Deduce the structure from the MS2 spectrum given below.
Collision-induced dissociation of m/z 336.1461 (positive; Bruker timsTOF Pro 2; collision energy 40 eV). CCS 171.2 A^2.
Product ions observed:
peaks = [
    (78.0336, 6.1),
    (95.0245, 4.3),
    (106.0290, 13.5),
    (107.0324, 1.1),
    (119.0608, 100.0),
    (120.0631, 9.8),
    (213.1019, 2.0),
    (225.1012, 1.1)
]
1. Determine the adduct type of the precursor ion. [M+H]+
2. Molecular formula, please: C18H17N5O2
3. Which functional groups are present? amide, benzene ring, pyridine, pyrazole
4. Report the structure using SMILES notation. CN(C(=O)c1ccncc1)c1ccc(CNC(=O)c2cc[nH]n2)cc1
